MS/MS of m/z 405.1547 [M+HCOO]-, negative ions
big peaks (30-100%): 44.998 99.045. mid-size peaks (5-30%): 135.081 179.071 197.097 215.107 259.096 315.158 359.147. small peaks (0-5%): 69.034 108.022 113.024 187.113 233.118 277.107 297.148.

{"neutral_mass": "360.1573", "formula": "C20H24O6", "smiles": "C=C1C(=O)OC2CC(C)=CC(=O)C=C(C)C(OC(=O)C(C)=CC)C(O)C12", "instrument": "Orbitrap ID-X", "collision_energy": "NCE 15/20/60 merged"}
